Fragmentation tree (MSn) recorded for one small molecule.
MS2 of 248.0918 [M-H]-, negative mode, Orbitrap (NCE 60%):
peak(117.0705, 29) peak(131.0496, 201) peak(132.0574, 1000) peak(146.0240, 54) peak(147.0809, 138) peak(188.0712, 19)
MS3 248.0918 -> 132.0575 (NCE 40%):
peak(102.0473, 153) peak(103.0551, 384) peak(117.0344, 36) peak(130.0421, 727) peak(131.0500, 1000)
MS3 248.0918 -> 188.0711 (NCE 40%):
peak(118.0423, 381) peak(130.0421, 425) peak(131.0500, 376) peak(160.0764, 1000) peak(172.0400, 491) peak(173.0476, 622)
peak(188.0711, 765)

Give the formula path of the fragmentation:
C13H14NO4- -(C4H6NO3)-> C9H8O-
C13H14NO4- -(C2H4O2)-> C11H10NO2-
{"formula": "C13H15NO4", "smiles": "COc1cccc(C2C(C(=O)O)CC(=O)N2C)c1"}
